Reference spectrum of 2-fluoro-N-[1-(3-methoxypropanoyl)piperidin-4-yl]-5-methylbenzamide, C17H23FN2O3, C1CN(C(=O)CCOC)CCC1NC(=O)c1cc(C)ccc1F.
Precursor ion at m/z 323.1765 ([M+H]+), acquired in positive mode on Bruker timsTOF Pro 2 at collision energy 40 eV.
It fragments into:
137.041 (100), 84.081 (37), 109.046 (8), 154.067 (8), 237.141 (7), 220.115 (6), 291.150 (3), 82.065 (2)
